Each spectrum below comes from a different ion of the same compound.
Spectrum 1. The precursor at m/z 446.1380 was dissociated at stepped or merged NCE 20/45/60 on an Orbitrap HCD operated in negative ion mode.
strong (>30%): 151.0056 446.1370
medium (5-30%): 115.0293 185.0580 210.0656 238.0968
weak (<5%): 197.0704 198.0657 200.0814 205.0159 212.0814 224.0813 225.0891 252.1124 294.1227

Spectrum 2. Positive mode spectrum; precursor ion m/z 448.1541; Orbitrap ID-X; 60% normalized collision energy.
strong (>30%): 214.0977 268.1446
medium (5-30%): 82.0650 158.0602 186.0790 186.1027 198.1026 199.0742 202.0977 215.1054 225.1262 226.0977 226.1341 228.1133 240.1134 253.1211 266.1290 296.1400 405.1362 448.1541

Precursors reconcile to 447.1453 from 446.1380 as [M-H]-; 447.1468 from 448.1541 as [M+H]+.
FORMULA: C24H22ClN5O2
FRAGMENTS: from the [M-H]- precursor, 238.0968 C14H12N3O-, 210.0656 C12H8N3O-, 185.0580 C10H7N3O-, 151.0056 C7H4ClN2-, 115.0293 C7H3N2-
NAME: N-(5-chloro-2-cyanophenyl)-1-(6-(4-methoxyphenyl)pyrimidin-4-yl)piperidine-4-carboxamide
SMILES: Clc1ccc(C#N)c(NC(=O)C2CCN(c3cc(-c4ccc(OC)cc4)ncn3)CC2)c1
